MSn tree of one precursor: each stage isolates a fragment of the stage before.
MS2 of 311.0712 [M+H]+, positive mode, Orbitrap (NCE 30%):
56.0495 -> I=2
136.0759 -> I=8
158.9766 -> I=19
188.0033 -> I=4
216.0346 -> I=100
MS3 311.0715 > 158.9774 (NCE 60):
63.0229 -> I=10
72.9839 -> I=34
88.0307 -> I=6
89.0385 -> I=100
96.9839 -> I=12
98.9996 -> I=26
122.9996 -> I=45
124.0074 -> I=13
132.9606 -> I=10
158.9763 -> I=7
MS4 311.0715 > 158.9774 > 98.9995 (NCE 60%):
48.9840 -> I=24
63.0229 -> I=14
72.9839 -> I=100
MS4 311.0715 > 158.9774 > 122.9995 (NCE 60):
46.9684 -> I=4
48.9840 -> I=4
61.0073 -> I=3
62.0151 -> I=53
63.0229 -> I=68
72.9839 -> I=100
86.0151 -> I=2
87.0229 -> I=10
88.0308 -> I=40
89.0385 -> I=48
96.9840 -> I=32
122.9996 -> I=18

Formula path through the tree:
C15H17Cl2N2O+ -(C8H12N2O)-> C7H5Cl2+ -(C2HCl)-> C5H4Cl+
C15H17Cl2N2O+ -(C8H12N2O)-> C7H5Cl2+ -(ClH)-> C7H4Cl+
FORMULA: C15H16Cl2N2O
SMILES: N(CCCOc1ccccn1)Cc1cccc(Cl)c1Cl
